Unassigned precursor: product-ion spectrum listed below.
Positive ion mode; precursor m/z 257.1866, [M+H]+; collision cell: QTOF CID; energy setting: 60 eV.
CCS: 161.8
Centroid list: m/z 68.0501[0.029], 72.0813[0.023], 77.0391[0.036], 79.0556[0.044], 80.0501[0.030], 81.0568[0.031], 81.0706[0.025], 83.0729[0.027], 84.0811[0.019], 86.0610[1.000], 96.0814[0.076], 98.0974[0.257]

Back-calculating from [M+H]+, 257.1866 - 1.0073 yields a neutral mass of 256.1793 Da.
Even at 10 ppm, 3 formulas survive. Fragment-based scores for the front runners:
C13H24N2O3 +2.5 ppm, 98%
C11H21FN6 -7.2 ppm, 37%
C13H24F4 -8.2 ppm, 0%
C13H24N2O3 accounts for m/z 86.0610 as C4H8NO+, something the runner-up C11H21FN6 cannot do.
Most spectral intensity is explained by C13H24N2O3; it sits at +2.5 ppm with RDBE 3.
Subformula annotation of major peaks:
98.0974 C6H12N+, loss of C7H13NO3
96.0814 C6H10N+, loss of C7H15NO3
86.0610 C4H8NO+, loss of C9H17NO2
81.0568 C5H7N+, loss of C8H18NO3
80.0501 C5H6N+, loss of C8H19NO3
79.0556 C6H7+, loss of C7H18N2O3
77.0391 C6H5+, loss of C7H20N2O3
Substructure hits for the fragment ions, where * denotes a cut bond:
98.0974 *CC1CCCN(*)C1
96.0814 *CC1CCCN(*)C1
86.0610 *C1CNCCO1
81.0568 *C1CCCN(*)C1
Best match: 2-[3-(ethoxymethyl)piperidine-1-carbonyl]morpholine (C13H24N2O3), SMILES CCOCC1CCCN(C(=O)C2CNCCO2)C1
